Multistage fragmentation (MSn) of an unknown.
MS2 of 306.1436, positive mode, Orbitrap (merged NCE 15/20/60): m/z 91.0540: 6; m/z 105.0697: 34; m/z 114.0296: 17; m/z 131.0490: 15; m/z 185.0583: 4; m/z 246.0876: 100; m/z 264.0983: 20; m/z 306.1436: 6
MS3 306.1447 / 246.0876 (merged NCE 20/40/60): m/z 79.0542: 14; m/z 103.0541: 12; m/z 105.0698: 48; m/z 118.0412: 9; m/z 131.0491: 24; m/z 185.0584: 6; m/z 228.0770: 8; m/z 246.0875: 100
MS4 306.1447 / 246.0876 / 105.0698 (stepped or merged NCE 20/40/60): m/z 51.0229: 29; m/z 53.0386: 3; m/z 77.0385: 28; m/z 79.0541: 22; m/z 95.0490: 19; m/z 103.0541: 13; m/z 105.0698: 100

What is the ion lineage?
C15H20N3O4+, minus C3H8O gives C12H12N3O3+, minus C4H3N3O3 gives C8H9+
adduct: [M+H]+
formula: C15H19N3O4
smiles: COc1ccccc1C(O)Cn1cnc(C(=O)OC(C)C)n1
